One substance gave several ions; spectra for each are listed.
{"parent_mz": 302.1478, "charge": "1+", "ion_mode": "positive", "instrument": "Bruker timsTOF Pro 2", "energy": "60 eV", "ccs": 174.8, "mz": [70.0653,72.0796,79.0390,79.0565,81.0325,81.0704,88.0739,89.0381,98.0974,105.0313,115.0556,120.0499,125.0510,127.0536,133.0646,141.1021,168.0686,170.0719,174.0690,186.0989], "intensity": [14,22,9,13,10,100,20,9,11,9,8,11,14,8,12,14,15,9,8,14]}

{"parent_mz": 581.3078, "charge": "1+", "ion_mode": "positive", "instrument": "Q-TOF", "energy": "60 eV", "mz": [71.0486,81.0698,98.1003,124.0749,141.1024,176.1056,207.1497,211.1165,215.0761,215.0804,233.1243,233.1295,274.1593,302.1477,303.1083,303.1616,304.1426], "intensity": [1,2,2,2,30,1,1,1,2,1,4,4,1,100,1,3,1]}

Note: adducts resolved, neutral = 279.1586 from 302.1478 as [M+Na]+; 279.1593 from 581.3078 as [2M+Na]+.
Formula: C14H21N3O3
Fragments: from the [2M+Na]+ precursor, 302.1477 C14H21N3NaO3+, 141.1024 C7H13N2O+
Smiles: CCCC(=O)NC1(CNC(=O)c2ccon2)CCCC1
Name: N-[(1-butanamidocyclopentyl)methyl]-1,2-oxazole-3-carboxamide
